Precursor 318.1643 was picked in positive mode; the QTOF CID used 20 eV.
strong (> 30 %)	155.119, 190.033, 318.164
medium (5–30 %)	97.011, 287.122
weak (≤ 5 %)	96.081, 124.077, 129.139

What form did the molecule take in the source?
[M+H]+
Mass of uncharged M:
317.1562
Q: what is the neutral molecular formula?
C17H23N3OS
Exercise: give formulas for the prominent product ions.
287.122 C16H19N2OS+, 190.033 C10H8NOS+, 155.119 C8H15N2O+, 97.011 C5H5S+
Ring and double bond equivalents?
8
Report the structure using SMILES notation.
CNCC1CCCN(C(=O)c2cccn2Cc2cccs2)C1
